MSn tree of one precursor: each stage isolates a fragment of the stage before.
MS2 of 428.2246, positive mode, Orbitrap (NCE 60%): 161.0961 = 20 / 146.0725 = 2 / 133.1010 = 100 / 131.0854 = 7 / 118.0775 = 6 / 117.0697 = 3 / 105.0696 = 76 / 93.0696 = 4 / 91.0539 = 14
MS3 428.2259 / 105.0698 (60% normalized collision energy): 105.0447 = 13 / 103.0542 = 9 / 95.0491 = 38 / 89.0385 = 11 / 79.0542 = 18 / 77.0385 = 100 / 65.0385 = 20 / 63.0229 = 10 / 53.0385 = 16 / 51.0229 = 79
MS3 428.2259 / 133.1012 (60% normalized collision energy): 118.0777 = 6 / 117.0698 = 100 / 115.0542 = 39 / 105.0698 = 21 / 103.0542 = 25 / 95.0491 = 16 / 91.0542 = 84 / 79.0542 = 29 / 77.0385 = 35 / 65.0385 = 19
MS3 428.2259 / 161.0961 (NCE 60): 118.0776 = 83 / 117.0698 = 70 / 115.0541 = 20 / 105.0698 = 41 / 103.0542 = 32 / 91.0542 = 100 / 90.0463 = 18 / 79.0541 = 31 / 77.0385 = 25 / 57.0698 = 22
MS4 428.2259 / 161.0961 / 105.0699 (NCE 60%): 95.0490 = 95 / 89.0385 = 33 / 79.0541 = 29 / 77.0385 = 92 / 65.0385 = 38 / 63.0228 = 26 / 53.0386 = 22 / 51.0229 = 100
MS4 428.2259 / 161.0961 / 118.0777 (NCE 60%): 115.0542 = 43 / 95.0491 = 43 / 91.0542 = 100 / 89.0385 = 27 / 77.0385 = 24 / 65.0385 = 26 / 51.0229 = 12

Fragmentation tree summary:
C25H34NO3S+, minus C17H25NO3S gives C8H9+
C25H34NO3S+, minus C15H21NO3S gives C10H13+
C25H34NO3S+, minus C14H21NO2S gives C11H13O+, minus C3H4O gives C8H9+
C25H34NO3S+, minus C14H21NO2S gives C11H13O+, minus C2H3O gives C9H10+
Q: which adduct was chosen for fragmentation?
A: [M+H]+
Q: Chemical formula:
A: C25H33NO3S
Q: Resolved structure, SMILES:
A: CC(C)c1ccc(CN(C(=O)c2ccc(C(C)(C)C)cc2)C2CCS(=O)(=O)C2)cc1
Q: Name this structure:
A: 4-tert-butyl-N-(1,1-dioxidotetrahydrothiophen-3-yl)-N-[4-(propan-2-yl)benzyl]benzamide
